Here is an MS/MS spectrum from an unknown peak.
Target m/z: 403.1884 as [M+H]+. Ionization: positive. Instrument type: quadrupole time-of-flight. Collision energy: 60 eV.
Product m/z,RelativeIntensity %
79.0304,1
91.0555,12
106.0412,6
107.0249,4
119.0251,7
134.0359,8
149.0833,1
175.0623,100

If [M+H]+ is correct, the neutral compound is 403.1884 - 1.0073 = 402.1811 Da.
Within 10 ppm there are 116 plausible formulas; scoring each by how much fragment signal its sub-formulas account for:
C17H25F3N6S -0.6 ppm, 100%
C16H28Cl2N8 -0.7 ppm, 100%
C19H23FN6O3 -1.1 ppm, 100%
C22H22N6O2 +1.7 ppm, 100%
C14H23F5N6O2 +2.1 ppm, 100%
Coverage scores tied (C22H22N6O2, C16H28Cl2N8); formula set to C22H22N6O2 (+1.7 ppm, RDBE 15).
Key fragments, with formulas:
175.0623 C8H7N4O+, loss of C14H16N2O
107.0249 C5H3N2O+, loss of C17H20N4O
91.0555 C7H7+, loss of C15H16N6O2; benzyl/tropylium
The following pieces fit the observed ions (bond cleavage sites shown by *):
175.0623 *C(=O)Nc1ccc2nc(C)nn2c1
91.0555 *Cc1ccccc1
Our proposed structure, Cc1nc2ccc(NC(=O)C3CCOC3c3cnn(Cc4ccccc4)c3)cn2n1, matches the formula C22H22N6O2.
